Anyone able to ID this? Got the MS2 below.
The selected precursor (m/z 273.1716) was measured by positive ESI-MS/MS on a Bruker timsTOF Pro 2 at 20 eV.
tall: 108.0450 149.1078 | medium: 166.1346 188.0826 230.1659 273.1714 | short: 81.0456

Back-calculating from [M+H]+, 273.1716 - 1.0073 yields a neutral mass of 272.1643 Da.
Q: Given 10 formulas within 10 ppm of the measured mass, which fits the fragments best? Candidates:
C7H22ClFN8 +1.2 ppm, 93%
C12H21FN4O2 -1.9 ppm, 88%
C15H20N4O +2.2 ppm, 99%
C13H25N2O2P -3.8 ppm, 82%
Top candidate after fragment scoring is C15H20N4O at +2.2 ppm with RDBE 8.
Explaining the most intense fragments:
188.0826 C10H10N3O+, loss of C5H11N
166.1346 C9H16N3+, loss of C6H5NO
149.1078 C9H13N2+, loss of C6H8N2O
108.0450 C6H6NO+, loss of C9H15N3
Assign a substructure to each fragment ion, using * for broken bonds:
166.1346 *NCc1ccn(C2CCCC2)n1
149.1078 *Cc1ccn(C2CCCC2)n1
108.0450 *C(=O)c1cc[nH]c1C
Conclusion: N-[(1-cyclopentyl-1H-pyrazol-3-yl)methyl]-2-methyl-1H-pyrrole-3-carboxamide, C15H20N4O, Cc1[nH]ccc1C(=O)NCc1ccn(C2CCCC2)n1.
